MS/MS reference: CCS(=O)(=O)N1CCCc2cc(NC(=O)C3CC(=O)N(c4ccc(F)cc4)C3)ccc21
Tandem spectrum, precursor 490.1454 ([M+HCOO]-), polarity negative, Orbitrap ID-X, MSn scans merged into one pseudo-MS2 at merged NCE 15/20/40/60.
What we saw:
strong (>30%): 63.9623 [O2S-] 93.0015 [C2H5O2S-] 227.0826 [C13H11N2O2-] 350.1303 444.1395 [C22H23FN3O4S-]
medium (5-30%): 145.0771 [C9H9N2-] 199.0877 [C12H11N2O-]
weak (<5%): 64.9701 [HO2S-] 79.9573 [O3S-] 94.9808 164.0518 [C9H7FNO-] 321.0908 [C15H17N2O4S-]
